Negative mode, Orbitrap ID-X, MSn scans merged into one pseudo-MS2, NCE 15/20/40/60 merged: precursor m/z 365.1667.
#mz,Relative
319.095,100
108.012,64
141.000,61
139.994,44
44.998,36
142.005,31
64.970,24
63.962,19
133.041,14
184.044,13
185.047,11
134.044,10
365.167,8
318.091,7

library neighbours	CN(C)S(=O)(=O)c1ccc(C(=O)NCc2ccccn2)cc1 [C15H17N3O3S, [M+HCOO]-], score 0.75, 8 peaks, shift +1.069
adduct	[M+Cl]-
formula	C16H30N2O3S
precursor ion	C16H30ClN2O3S-
fragments	141.000 C6H5O2S-, 108.012 C2H6NO2S-, 64.970 HO2S-
smiles	CCCS(=O)(=O)N1CCC(C(=O)NC2CCCCC2C)CC1
